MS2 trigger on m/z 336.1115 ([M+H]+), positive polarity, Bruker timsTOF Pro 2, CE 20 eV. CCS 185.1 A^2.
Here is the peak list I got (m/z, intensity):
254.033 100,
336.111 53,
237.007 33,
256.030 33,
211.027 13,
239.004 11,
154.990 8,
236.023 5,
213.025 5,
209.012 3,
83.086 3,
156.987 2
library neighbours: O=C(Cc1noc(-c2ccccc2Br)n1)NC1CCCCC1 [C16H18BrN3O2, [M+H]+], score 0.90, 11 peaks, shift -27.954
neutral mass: 335.1037
formula: C16H18ClN3O3
fragments: 254.033 C10H9ClN3O3+; 237.007 C10H6ClN2O3+; 211.027 C9H8ClN2O2+
smiles: O=C(Cc1noc(-c2ccc(O)c(Cl)c2)n1)NC1CCCCC1
